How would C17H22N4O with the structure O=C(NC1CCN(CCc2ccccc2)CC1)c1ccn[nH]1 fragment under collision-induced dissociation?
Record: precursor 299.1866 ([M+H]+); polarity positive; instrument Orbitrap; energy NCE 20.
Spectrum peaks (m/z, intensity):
strong (over 30%): 299.1868 [C17H23N4O+] 188.1434 [C13H18N+] | weak (up to 5%): 178.0975 [C9H12N3O+] 105.0700 [C8H9+]
